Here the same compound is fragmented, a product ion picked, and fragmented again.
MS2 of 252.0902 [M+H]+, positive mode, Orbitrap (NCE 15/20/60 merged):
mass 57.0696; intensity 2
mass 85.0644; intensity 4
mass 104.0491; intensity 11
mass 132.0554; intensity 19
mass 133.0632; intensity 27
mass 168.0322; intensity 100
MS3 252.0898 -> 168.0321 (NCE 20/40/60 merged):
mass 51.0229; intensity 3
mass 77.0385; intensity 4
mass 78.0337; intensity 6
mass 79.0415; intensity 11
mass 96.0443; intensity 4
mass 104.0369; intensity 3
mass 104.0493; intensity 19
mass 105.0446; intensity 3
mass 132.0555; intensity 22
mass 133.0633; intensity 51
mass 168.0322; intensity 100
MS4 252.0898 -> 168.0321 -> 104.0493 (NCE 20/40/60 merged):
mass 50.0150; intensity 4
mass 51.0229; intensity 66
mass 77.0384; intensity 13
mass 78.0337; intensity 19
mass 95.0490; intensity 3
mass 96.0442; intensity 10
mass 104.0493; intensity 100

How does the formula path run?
C12H15ClN3O+ -(C5H8O)-> C7H7ClN3+
Q: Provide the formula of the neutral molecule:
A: C12H14ClN3O
Q: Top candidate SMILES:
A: ClCc1nn(C2CCOCC2)c2ncccc12
